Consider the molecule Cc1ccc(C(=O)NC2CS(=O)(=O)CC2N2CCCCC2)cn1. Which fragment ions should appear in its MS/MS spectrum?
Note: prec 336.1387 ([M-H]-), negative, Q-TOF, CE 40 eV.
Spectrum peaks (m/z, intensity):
strong (over 30%): [92.051 [C6H6N-]	161.073 [C9H9N2O-]]
medium (5 to 30%): [63.963 [O2S-]	134.061 [C8H8NO-]	135.055 [C7H7N2O-]	177.065	187.089 [C11H11N2O-]]
